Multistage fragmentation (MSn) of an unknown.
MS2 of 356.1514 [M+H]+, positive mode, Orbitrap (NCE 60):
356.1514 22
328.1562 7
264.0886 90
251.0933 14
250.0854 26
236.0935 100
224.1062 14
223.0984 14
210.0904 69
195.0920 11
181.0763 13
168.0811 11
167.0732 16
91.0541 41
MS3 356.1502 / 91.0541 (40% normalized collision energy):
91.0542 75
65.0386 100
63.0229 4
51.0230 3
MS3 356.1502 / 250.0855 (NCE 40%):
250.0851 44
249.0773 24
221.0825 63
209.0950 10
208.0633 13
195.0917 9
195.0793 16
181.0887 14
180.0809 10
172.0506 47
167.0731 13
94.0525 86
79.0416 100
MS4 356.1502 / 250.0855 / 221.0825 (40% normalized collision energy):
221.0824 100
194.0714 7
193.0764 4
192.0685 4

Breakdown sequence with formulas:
C21H18N5O+, minus C14H11N5O gives C7H7+
C21H18N5O+, minus C7H8N gives C14H10N4O+, minus CHO gives C13H9N4+
{"formula": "C21H17N5O", "smiles": "O=C1Nc2cc3[nH]nc(-c4ccncc4)c3cc2CN1Cc1ccccc1"}
